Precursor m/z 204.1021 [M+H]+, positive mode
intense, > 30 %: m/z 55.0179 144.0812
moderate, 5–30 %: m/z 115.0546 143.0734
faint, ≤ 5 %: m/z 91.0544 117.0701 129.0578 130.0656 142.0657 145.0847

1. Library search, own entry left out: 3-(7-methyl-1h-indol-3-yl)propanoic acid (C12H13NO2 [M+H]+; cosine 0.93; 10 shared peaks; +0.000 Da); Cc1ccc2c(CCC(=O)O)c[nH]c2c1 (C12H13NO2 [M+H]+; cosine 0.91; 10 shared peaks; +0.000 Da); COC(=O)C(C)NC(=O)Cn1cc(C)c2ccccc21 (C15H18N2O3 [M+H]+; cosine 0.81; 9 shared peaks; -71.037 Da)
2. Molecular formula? C12H13NO2
3. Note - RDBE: 7
4. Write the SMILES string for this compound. Cc1cccc2[nH]cc(CCC(=O)O)c12
5. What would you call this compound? 3-(4-methyl-1H-indol-3-yl)propanoic acid
6. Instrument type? Orbitrap ID-X
7. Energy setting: 60% (normalized)
